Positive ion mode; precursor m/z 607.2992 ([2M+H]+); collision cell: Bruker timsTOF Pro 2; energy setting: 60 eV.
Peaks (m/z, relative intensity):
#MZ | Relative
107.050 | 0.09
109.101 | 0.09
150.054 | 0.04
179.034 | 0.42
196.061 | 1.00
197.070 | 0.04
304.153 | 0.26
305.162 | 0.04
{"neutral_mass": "303.1471", "formula": "C17H21NO4", "smiles": "O=C(O)COc1ccc(C(=O)NC2CCC=CCCC2)cc1"}
